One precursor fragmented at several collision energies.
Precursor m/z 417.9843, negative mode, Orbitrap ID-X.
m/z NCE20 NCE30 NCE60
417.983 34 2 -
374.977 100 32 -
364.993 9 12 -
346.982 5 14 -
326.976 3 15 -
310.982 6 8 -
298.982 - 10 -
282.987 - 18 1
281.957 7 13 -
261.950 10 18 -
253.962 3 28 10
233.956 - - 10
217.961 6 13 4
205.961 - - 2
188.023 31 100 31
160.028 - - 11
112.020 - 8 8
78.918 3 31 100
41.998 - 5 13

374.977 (C16H9BrFN2O3-) is most intense at low collision energy but is overtaken by 78.918 (Br-) at high collision energy.
1. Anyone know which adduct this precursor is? [M-H]-
2. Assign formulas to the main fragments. 374.977 C16H9BrFN2O3-; 346.982 C15H9BrFN2O2-; 326.976 C15H8BrN2O2-; 282.987 C14H8BrN2-; 281.957 C11H6BrFNO2-; 261.950 C11H5BrNO2-; 253.962 C10H6BrFNO-; 188.023 C9H4N2O3-
3. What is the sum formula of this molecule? C17H11BrFN3O4
4. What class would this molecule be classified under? Benzene and substituted derivatives / Halobenzenes
5. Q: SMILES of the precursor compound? O=C1CC2(C(=O)N1)C(=O)N(Cc1ccc(Br)cc1F)C(=O)c1cccn12
6. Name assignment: Ranirestat
